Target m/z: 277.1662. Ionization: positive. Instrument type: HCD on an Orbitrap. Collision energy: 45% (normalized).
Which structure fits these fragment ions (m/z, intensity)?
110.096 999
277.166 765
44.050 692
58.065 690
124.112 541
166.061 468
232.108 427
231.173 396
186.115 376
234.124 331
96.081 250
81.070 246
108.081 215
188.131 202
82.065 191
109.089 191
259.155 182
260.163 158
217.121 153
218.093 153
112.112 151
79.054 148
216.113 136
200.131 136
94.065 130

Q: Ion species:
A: [M+H]+
Q: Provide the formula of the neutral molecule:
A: C14H20N4O2
Q: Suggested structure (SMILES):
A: Cc1nc(N2CC3CCN(C)CC3C2)ccc1[N+](=O)[O-]
